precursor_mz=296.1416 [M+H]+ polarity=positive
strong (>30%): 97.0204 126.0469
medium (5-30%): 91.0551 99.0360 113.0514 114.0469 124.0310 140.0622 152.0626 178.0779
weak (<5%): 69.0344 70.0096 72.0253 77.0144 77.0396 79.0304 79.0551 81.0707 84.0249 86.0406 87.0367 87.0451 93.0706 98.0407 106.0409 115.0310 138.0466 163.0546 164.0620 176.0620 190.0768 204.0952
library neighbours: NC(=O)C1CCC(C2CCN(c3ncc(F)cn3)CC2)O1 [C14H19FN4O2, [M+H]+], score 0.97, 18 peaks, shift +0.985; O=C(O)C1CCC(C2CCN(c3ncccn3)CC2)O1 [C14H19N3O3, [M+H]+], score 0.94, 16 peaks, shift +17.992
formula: C14H18FN3O3
rdbe: 7
groups: carboxylic acid; piperidine; pyrimidine; aryl fluoride
smiles: O=C(O)C1CCC(C2CCN(c3ncc(F)cn3)CC2)O1
instrument: Bruker timsTOF Pro 2
collision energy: 60 eV
